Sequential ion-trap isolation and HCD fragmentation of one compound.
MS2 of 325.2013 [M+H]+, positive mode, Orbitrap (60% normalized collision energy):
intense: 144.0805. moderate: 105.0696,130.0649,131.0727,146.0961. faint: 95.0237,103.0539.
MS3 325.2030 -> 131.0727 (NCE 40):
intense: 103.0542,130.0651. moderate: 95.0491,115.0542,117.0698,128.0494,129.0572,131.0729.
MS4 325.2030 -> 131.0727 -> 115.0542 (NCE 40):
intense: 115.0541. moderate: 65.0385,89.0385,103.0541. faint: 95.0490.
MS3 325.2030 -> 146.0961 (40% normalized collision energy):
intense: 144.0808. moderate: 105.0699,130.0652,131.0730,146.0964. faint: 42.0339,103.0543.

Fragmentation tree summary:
C19H25N4O+ -(C10H16N3O)-> C9H9N+ -(H2N)-> C9H7+
C19H25N4O+ -(C9H13N3O)-> C10H12N+
Question: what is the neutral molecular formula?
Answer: C19H24N4O
Question: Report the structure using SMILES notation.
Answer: CN1Cc2ccccc2C(NC(=O)c2ccnn2C2CCCC2)C1
